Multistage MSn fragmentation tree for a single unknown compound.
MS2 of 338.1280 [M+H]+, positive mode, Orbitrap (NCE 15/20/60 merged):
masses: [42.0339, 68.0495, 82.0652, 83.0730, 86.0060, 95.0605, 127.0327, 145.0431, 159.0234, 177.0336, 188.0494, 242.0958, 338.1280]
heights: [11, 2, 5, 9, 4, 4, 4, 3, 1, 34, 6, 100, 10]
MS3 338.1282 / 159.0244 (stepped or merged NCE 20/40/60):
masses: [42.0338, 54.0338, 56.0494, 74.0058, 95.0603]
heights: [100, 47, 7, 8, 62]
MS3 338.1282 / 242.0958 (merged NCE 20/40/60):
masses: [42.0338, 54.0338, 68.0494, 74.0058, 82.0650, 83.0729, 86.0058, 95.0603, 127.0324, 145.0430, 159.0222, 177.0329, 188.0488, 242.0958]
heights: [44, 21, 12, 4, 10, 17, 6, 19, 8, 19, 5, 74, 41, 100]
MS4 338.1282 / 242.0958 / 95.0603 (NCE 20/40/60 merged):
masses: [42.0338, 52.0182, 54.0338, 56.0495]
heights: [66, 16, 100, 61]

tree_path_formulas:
C14H20N5O3S+, minus C4H4N2O gives C10H16N3O2S+, minus C5H9NO2S gives C5H7N2+
{"formula": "C14H19N5O3S", "smiles": "n1(C)cc(S(=O)(=O)N2CCCC(Oc3ncccn3)C2)nc1C"}
